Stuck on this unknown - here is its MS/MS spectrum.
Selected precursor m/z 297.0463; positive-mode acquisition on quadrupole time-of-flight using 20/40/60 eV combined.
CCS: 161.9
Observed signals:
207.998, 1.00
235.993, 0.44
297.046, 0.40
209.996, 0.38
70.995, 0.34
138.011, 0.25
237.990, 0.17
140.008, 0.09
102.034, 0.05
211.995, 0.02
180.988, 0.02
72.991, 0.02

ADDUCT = [M+H]+
NEUTRAL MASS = 296.0386
PRECURSOR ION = C13H14ClN2O2S+
FRAGMENTS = 235.993 C11H7ClNOS+, 207.998 C10H7ClNS+
FORMULA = C13H13ClN2O2S
RDBE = 8
GROUPS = amide; benzene ring; thiazole; aryl chloride
SMILES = CON(C)C(=O)Cc1csc(-c2ccccc2Cl)n1
NAME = 2-[2-(2-chlorophenyl)-1,3-thiazol-4-yl]-N-methoxy-N-methylacetamide
